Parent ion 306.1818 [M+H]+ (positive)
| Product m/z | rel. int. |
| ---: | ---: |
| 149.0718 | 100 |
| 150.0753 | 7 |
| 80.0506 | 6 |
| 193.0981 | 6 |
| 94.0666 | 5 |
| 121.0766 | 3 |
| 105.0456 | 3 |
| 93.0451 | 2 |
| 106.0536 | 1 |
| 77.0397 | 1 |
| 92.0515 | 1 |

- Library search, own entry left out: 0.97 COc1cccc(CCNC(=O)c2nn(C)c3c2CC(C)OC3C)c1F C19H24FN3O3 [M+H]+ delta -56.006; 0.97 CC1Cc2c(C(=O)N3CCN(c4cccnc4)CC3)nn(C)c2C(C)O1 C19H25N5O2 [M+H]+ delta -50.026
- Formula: C16H23N3O3
- Annotated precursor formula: C16H24N3O3+
- MS2 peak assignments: 193.0981 C10H13N2O2+; 149.0718 C8H9N2O+; 94.0666 C6H8N+; 80.0506 C5H6N+
- Structure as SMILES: CC1Cc2c(C(=O)N3CC(O)(C4CC4)C3)nn(C)c2C(C)O1
- Which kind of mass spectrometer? Bruker timsTOF Pro 2
- CE: 60 eV
